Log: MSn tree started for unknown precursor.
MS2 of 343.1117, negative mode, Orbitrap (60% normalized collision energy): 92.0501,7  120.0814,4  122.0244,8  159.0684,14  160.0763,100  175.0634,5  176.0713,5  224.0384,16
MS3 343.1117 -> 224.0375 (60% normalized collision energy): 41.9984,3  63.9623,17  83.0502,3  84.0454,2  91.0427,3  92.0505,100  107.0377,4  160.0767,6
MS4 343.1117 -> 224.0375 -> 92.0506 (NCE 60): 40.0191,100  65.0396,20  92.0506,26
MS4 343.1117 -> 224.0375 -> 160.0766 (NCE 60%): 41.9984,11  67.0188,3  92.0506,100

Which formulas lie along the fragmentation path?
C18H19N2O3S- -(C8H9N)-> C10H10NO3S- -(C4H4O3S)-> C6H6N-
C18H19N2O3S- -(C8H9N)-> C10H10NO3S- -(O2S)-> C10H10NO-
ADDUCT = [M-H]-
FORMULA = C18H20N2O3S
SMILES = Cc1cccc(C)c1NS(=O)(=O)c1ccc(NC(=O)C2CC2)cc1
